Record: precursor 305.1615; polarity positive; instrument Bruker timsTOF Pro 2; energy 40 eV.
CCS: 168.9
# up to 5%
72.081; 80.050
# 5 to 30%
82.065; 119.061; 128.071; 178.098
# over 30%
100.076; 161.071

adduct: [M+H]+
formula: C15H20N4O3
smiles: CC1OCCNC1C(=O)NCCn1c(=O)[nH]c2ccccc21
